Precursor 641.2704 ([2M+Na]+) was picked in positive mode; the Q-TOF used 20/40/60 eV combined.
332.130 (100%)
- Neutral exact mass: 309.1399
- Identify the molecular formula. C16H23NO3S
- Assign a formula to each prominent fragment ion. 332.130 C16H23NNaO3S+
